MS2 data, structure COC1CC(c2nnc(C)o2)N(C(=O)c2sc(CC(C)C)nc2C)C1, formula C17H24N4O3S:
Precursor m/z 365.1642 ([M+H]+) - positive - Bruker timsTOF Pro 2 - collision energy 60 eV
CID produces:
++, 5-30%:
84.0811 [C5H10N+] 112.0224 [C5H6NS+] 140.0177 [C6H6NOS+] 182.0156 182.0644 [C9H12NOS+]
+++, 30-100%:
70.9955 154.0694 [C8H12NS+]
Ion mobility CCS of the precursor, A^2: 185.9
